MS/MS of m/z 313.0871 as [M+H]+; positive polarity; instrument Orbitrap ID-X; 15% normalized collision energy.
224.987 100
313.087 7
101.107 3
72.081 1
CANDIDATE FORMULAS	C15H18Cl2N2O (+0.7 ppm), C14H12N6OS (+1.6 ppm), C7H16ClF3N4O4 (-4.5 ppm); 35 CHNOPSFCl formulas within 5 ppm
FORMULA	C15H18Cl2N2O
SMILES	CN(C)CCNCc1ccc(-c2cc(Cl)cc(Cl)c2)o1
